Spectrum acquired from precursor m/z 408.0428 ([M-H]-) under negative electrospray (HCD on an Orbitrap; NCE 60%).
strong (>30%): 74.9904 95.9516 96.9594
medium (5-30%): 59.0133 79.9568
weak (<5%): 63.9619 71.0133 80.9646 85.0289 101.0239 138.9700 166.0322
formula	C14H19NO9S2
fragments	96.9594 HO4S-, 95.9516 O4S-, 79.9568 O3S-, 74.9904 C2H3OS-, 59.0133 C2H3O2-
class	Organooxygen compounds
np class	Amino acids and Peptides / Amino acid glycosides / Glucosinolates
groups	alcohol, thioether, benzene ring
smiles	O=S(=O)(O)ON=C(Cc1ccccc1)SC1OC(CO)C(O)C(O)C1O
name	Glucotropaeolin
main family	Brassicaceae
